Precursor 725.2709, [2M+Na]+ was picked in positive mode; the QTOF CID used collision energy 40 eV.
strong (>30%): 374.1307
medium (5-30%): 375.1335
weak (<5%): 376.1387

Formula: C14H20F3N3O4. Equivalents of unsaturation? 5.
